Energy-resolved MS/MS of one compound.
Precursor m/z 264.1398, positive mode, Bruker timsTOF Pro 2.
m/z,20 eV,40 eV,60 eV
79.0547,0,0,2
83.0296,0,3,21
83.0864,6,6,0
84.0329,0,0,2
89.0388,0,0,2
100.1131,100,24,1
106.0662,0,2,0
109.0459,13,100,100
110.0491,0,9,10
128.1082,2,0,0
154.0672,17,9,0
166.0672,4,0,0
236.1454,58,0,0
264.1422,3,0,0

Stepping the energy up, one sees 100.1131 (C6H14N+) lose its lead to 109.0459 (C7H6F+).
1. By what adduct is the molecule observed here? [M+H-H2O]+
2. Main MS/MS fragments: 236.1454 C14H19FNO+; 154.0672 C8H9FNO+; 109.0459 C7H6F+; 100.1131 C6H14N+
3. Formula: C15H20FNO3
4. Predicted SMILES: CCC(CC)(CNC(=O)Cc1ccccc1F)C(=O)O
5. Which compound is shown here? 2-ethyl-2-{[2-(2-fluorophenyl)acetamido]methyl}butanoic acid
